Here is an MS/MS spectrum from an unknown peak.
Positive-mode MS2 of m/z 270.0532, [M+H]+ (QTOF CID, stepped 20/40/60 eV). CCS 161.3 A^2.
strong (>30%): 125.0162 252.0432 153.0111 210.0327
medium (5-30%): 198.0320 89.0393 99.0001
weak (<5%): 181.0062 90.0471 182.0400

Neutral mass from [M+H]+: 270.0532 - 1.0073 = 269.0459 Da.
Taking C12H12ClNO4 from the 33 candidates at 10 ppm (+1.6 ppm error, RDBE 7).
What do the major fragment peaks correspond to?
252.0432 C12H11ClNO3+, loss of water (H2O)
210.0327 C10H9ClNO2+, loss of acetic acid (C2H4O2)
198.0320 C9H9ClNO2+, loss of C3H4O2
181.0062 C9H6ClO2+, loss of C3H7NO2
153.0111 C8H6ClO+, loss of C4H7NO3
125.0162 C7H6Cl+, loss of C5H7NO4; chlorobenzyl
99.0001 C5H4Cl+, loss of C7H9NO4
90.0471 C7H6+, loss of C5H7ClNO4
89.0393 C7H5+, loss of C5H8ClNO4
Fragmentation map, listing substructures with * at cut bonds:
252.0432 *C(=O)CCNC(=O)C1Cc2cc(Cl)ccc2O1
210.0327 *CNC(=O)C1Cc2cc(Cl)ccc2O1
198.0320 *NC(=O)C1Cc2cc(Cl)ccc2O1
181.0062 *C(=O)C1Cc2cc(Cl)ccc2O1
The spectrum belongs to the C12H12ClNO4 compound c1cc2c(cc1Cl)CC(C(=O)NCCC(=O)O)O2.
